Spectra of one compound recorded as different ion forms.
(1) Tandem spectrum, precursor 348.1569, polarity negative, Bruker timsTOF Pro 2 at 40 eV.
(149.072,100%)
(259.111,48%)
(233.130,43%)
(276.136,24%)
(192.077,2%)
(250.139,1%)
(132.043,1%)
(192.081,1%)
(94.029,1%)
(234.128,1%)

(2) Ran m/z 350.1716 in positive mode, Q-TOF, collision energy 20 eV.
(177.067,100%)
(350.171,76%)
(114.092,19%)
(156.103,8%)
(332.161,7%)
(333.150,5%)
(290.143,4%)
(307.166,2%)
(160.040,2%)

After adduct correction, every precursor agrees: 349.1642 from 348.1569 as [M-H]-; 349.1643 from 350.1716 as [M+H]+.
formula	C17H23N3O5
fragments	from the [M+H]+ precursor, 333.150 C17H21N2O5+, 332.161 C17H22N3O4+, 177.067 C9H9N2O2+, 156.103 C8H14NO2+, 114.092 C6H12NO+
smiles	NC(=O)NCc1ccc(C(=O)N(CCC(=O)O)CC2CCCO2)cc1
